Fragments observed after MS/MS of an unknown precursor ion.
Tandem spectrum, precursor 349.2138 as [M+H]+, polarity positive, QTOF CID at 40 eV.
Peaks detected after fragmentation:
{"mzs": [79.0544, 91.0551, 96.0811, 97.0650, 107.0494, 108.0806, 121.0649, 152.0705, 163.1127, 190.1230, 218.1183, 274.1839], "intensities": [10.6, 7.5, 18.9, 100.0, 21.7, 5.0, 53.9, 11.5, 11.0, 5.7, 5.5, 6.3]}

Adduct [M+H]+ -> M = 349.2138 - 1.0073 = 348.2065 Da
Got 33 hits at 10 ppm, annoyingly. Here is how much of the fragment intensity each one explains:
C17H25FN6O -2.5 ppm, 100%
C12H28N8O2S +2.7 ppm, 98%
C19H28N2O4 +4.6 ppm, 98%
C14H26F2N6O2 -5.8 ppm, 96%
C12H25FN8O3 +9.1 ppm, 98%
Tie-break: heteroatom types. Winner C19H28N2O4 (+4.6 ppm, RDBE 7); runner-up C17H25FN6O needs more element kinds.
Key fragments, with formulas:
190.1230 C12H16NO+, loss of C7H13NO3
163.1127 C11H15O+, loss of C8H14N2O3
152.0705 C8H10NO2+, loss of C11H19NO2
121.0649 C8H9O+, loss of C11H20N2O3
107.0494 C7H7O+, loss of C12H22N2O3
97.0650 C6H9O+, loss of C13H20N2O3
96.0811 C6H10N+, loss of C13H19NO4
91.0551 C7H7+, loss of C12H22N2O4; benzyl/tropylium
79.0544 C6H7+, loss of C13H22N2O4
Here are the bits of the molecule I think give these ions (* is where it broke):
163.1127 *COc1ccccc1C(C)CC
121.0649 *Oc1ccccc1C(*)C
107.0494 *COc1ccccc1*
97.0650 *CC1(*)CCOCC1
Candidate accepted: CCC(C)c1ccccc1OCC(=O)NCC1(C(N)=O)CCOCC1, C19H28N2O4.
